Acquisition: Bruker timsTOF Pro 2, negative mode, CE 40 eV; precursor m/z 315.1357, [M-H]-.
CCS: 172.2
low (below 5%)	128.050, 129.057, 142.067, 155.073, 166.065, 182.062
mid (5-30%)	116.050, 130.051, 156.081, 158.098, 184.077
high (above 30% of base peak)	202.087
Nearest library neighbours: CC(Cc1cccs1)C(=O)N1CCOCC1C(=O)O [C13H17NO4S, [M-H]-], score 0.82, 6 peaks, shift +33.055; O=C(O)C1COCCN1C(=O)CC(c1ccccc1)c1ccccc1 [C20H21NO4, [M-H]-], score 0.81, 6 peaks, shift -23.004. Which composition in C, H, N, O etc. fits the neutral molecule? C17H20N2O4. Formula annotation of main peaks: 184.077 C12H10NO-; 166.065 C12H8N-; 158.098 C11H12N-; 156.081 C11H10N-; 155.073 C8H11O3-; 142.067 C10H8N-; 130.051 C5H8NO3-; 116.050 C8H6N-. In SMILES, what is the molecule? O=C(O)C1COCCN1C(=O)CCCc1c[nH]c2ccccc12.
